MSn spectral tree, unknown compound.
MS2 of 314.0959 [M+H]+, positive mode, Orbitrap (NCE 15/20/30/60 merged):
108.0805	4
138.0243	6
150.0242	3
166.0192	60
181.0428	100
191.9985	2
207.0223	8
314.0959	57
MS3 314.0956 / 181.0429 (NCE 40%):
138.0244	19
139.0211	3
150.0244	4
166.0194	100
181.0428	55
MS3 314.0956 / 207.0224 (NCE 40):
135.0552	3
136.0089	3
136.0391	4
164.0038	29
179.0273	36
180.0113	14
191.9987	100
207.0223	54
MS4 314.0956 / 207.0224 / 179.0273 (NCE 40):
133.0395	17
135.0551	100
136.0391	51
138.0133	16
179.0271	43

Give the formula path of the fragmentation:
C16H16N3O2S+, minus C8H7NO gives C8H9N2OS+
C16H16N3O2S+, minus C7H9N gives C9H7N2O2S+, minus CO gives C8H7N2OS+
1. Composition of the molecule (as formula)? C16H15N3O2S
2. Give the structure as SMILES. COc1ccc2nc(NC(=O)Nc3cccc(C)c3)sc2c1
3. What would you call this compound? 1-(6-methoxy-1,3-benzothiazol-2-yl)-3-(3-methylphenyl)urea
